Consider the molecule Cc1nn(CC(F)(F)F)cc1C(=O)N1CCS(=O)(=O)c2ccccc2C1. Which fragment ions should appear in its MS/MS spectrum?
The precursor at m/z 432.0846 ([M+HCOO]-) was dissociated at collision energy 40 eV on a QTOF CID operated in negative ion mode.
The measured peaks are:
| m/z | rel. int. |
|---|---|
| 104.051 | 8 |
| 133.065 | 10 |
| 141.004 | 28 |
| 158.060 | 20 |
| 158.065 | 11 |
| 163.047 | 98 |
| 219.073 | 31 |
| 219.089 | 11 |
| 223.067 | 12 |
| 234.070 | 22 |
| 262.095 | 8 |
| 266.075 | 17 |
| 294.089 | 8 |
| 296.102 | 100 |
| 302.110 | 13 |
| 322.105 | 8 |
| 322.121 | 44 |
| 323.114 | 8 |
| 333.039 | 26 |
Collision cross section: 188.6
